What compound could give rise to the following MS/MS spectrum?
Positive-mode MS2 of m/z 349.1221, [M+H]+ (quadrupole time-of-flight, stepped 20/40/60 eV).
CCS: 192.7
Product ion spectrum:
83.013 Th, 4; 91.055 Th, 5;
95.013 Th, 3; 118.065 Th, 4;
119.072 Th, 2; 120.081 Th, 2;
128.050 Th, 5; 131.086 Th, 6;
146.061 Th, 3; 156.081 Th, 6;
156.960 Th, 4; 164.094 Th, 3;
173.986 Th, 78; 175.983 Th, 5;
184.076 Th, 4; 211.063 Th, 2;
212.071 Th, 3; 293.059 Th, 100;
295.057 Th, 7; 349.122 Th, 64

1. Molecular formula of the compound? C17H20N2O4S
2. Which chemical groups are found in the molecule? amide; sulfonamide; benzene ring; furan
3. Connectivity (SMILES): CC(C)(C)c1ccc2c(c1)CCN2C(=O)c1coc(S(N)(=O)=O)c1
